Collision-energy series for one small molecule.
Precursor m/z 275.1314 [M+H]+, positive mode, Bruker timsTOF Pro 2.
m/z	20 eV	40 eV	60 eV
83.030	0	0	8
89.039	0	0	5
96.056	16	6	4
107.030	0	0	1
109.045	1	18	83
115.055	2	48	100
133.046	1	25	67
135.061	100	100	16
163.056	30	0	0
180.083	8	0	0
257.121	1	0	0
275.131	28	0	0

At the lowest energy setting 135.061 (C9H8F+) is the base peak; at the highest, 115.055 (C9H7+) is.
Q: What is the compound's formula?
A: C14H15FN4O
Q: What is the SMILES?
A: CC(NC(=O)C1(c2ccccc2F)CC1)c1nc[nH]n1
